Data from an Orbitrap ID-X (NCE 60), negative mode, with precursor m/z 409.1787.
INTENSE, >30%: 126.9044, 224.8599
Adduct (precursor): [M+Cl]-
Formula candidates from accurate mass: C22H30O5 (-0.1 ppm), C15H30N6O3S (-1.9 ppm), C17H31ClN4O3 (+2.2 ppm), C19H31FO6 (-3.1 ppm), C12H31FN6O4S (-5.0 ppm); 27 CHNOPSFCl formulas within 5 ppm
Which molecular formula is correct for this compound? C22H30O5
